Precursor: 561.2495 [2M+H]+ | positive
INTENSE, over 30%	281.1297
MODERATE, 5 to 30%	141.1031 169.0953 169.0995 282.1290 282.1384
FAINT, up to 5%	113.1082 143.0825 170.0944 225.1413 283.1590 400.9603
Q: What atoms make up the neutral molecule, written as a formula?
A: C14H17FN2O3
Q: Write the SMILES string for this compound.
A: CCN1CCN(CCOc2ccc(F)cc2)C(=O)C1=O
Q: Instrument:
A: Bruker timsTOF Pro 2
Q: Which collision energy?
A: 20/40/60 eV combined
Q: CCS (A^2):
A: 225.1
